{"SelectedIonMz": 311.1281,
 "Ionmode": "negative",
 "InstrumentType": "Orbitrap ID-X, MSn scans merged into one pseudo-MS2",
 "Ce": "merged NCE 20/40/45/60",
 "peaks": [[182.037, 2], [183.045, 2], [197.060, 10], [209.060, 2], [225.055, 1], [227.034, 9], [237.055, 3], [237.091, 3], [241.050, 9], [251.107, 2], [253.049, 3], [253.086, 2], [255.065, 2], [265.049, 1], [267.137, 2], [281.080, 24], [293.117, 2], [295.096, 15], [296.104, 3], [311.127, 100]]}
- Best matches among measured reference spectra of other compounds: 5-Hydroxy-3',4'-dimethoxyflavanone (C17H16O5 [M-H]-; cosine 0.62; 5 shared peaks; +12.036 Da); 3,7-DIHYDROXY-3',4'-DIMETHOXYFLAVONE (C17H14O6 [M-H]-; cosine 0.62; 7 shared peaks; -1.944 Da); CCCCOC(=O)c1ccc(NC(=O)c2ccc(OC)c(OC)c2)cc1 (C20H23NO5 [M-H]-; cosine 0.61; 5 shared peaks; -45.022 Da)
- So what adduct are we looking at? [M-H]-
- Neutral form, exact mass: 312.1362
- Give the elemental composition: C19H20O4
- What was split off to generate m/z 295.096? CH4
- Calc. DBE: 10
- What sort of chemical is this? Phenylpropanoids and polyketides > Coumarins and derivatives > Pyranocoumarins
- Molecular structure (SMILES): C=CC(C)(C)c1c2c(c(O)c3ccc(=O)oc13)C=CC(C)(C)O2
- Proper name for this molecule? nor-Dentatin
- Which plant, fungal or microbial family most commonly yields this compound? Rutaceae
